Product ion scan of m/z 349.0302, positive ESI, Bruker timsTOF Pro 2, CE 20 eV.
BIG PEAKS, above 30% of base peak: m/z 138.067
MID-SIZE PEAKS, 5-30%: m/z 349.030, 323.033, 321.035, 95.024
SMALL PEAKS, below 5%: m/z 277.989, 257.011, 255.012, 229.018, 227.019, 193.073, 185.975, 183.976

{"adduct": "[M+H]+", "formula": "C14H13BrN4O2", "name": "3-(2-bromophenyl)-4-(1H-pyrazole-4-carbonyl)piperazin-2-one", "smiles": "c1ccc(C2C(=O)NCCN2C(=O)c2cn[nH]c2)c(Br)c1"}
